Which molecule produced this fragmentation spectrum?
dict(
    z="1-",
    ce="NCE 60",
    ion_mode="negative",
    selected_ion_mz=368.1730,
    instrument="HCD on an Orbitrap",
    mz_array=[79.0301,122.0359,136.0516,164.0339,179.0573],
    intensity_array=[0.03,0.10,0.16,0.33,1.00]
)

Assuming [M-H]-, what neutral mass results? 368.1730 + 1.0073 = 369.1803 Da.
How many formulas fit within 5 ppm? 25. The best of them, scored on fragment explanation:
C19H23N5O3 +0.5 ppm, 100%
C16H24FN5O4 -2.6 ppm, 100%
C15H27F3N3O2P +2.6 ppm, 100%
C14H24ClN9O +2.8 ppm, 100%
C13H24N9O2P +3.3 ppm, 100%
Candidate C19H23N5O3 preferred (+0.5 ppm, RDBE 11); candidates such as C16H24FN5O4 achieve the same coverage only with more heteroatom kinds.
Product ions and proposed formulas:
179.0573 C7H7N4O2-, loss of C12H15NO
164.0339 C6H4N4O2-, loss of C13H18NO
Formula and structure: C19H23N5O3; CCC(C)c1ccc(NC(=O)Cn2cnc3c2c(=O)n(C)c(=O)n3C)cc1
